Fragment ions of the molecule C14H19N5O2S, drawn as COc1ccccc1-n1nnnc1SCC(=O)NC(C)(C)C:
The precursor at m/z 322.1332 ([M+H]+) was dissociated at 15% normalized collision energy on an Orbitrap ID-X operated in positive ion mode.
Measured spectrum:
90.000: 100,
101.041: 28,
129.036: 12,
146.063: 61,
149.070: 82,
193.043: 11,
221.037: 39,
238.063: 5,
266.070: 57,
322.133: 70
